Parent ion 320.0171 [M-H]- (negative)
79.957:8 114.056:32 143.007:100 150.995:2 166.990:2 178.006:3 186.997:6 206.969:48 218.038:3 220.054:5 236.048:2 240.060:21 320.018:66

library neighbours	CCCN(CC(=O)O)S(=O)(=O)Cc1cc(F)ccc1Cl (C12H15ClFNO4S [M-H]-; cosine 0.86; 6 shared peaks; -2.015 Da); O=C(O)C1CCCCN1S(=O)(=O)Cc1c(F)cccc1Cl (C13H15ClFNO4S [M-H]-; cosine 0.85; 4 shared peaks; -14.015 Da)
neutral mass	321.0238
candidate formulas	C12H13ClFNO4S (+1.8 ppm), C13H11F4NS2 (-7.9 ppm), C16H5ClFN5 (+8.2 ppm); 84 CHNOPSFCl formulas within 10 ppm
formula	C12H13ClFNO4S
precursor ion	C12H12ClFNO4S-
smiles	C=CCN(CC(=O)O)S(=O)(=O)Cc1cc(Cl)ccc1F
instrument	Bruker timsTOF Pro 2
collision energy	stepped 20/40/60 eV
ccs	165.6
